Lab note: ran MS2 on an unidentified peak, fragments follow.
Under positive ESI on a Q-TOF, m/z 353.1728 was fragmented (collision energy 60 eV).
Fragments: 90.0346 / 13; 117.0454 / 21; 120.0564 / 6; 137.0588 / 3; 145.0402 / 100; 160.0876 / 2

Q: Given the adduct [M+H]+, what is the neutral mass? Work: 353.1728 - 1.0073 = 352.1655 Da.
58 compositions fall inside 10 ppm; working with C18H20N6O2 (+2.1 ppm; RDBE 12).
The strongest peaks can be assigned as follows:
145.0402 C8H5N2O+, loss of C10H16N4O
120.0564 C6H6N3+, loss of C12H15N3O2
117.0454 C7H5N2+, loss of C11H16N4O2
90.0346 C6H4N+, loss of C12H17N5O2
The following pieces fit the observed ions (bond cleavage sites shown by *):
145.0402 *C(=O)c1cnn2ccccc12
117.0454 *c1cnn2ccccc12
The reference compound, COC1CC(CNC(=O)c2cnn3ccccc23)N(c2ccncn2)C1, has the formula C18H20N6O2.
